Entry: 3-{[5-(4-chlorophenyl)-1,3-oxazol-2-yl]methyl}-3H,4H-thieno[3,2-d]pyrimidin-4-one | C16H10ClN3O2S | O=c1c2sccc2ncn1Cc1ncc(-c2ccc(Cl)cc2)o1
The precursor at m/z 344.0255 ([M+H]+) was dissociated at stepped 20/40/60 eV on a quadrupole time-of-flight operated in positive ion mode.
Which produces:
137.0156 : 100 / 192.0215 : 98 C10H7ClNO+ / 102.0467 : 14 / 138.9963 : 11 / 101.0391 : 9 / 344.0258 : 4 C16H11ClN3O2S+ / 110.9999 : 3 C6H4Cl+
Ion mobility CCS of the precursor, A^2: 182.0
